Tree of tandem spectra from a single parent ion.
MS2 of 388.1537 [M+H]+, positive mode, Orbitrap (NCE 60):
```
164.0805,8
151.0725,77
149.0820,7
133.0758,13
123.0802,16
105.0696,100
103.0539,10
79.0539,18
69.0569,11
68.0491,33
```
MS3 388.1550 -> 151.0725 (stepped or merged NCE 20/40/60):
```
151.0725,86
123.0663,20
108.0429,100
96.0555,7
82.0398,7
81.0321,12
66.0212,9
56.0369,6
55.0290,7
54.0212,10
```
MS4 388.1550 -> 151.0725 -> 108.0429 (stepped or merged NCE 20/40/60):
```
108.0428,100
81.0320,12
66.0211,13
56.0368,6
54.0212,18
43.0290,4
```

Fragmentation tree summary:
C17H22N7O2S+ -(C12H15NO2S)-> C5H7N6+ -(CH3N2)-> C4H4N4+
FORMULA: C17H21N7O2S
SMILES: Cc1ccc(S(=O)(=O)N2CCN(c3ncnc4c3nnn4C)CC2)c(C)c1
